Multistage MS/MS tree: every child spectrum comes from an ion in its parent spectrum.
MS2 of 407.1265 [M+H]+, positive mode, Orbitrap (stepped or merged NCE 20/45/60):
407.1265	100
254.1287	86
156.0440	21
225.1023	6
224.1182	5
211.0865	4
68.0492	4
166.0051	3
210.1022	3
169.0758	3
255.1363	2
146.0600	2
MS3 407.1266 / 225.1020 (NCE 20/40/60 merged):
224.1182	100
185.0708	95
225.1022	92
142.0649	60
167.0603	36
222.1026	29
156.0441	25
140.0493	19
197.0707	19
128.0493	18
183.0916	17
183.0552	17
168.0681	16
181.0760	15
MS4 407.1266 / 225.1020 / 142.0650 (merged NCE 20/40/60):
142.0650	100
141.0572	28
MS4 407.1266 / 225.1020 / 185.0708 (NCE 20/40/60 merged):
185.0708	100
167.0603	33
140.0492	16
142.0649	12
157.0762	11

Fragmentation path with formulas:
C22H20ClN4O2+, minus C8H7ClN2O gives C14H13N2O+, minus C3H4 gives C11H9N2O+
1. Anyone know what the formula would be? C22H19ClN4O2
2. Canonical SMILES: c12cccnc1ccc(C(=O)N(C)C1CN(Cc3noc4ccc(Cl)cc34)C1)c2
